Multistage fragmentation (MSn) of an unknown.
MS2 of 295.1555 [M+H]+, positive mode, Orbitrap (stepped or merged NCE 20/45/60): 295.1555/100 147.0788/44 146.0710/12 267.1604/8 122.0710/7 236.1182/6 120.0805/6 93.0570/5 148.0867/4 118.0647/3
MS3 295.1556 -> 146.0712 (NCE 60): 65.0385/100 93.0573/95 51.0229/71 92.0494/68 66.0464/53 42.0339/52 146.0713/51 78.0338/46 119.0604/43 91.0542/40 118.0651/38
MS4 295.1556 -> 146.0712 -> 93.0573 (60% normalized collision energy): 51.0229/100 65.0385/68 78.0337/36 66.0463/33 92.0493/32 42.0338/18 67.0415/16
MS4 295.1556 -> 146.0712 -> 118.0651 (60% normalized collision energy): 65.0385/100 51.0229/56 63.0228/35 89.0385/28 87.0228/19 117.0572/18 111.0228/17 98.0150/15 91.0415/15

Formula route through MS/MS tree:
C17H19N4O+ -(C9H11NO)-> C8H8N3+ -(N2)-> C8H8N+
Elemental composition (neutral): C17H18N4O. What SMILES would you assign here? Cc1cccc(N(C)C(=O)c2cc(C)nc3n[nH]c(C)c23)c1.
